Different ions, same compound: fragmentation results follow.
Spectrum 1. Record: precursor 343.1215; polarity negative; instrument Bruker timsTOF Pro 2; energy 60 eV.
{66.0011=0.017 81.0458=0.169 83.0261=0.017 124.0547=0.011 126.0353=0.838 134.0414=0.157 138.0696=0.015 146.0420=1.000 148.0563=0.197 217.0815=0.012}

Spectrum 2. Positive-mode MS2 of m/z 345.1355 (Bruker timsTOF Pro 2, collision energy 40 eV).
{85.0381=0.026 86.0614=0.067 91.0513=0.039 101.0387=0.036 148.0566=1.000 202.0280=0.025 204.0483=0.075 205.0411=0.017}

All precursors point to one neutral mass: 344.1288 from 343.1215 as [M-H]-; 344.1282 from 345.1355 as [M+H]+.
Q: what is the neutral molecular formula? C17H17FN4O3. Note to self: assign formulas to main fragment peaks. from the [M-H]- precursor, 148.0563 C9H7FN-, 146.0420 C9H5FN-, 134.0414 C8H5FN-, 126.0353 C9H4N-, 81.0458 C4H5N2-. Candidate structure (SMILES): Cc1nnc(C2COCCN2C(=O)Cc2c[nH]c3ccc(F)cc23)o1.
